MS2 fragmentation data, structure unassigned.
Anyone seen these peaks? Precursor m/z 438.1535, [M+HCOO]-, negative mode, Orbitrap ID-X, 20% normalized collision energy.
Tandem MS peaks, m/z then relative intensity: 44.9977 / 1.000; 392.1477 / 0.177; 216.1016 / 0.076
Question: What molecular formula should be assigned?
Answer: C21H22F3NO3
Question: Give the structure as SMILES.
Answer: O=C(Cc1ccc(OC(F)(F)F)cc1)NC1CCC(O)(c2ccccc2)CC1
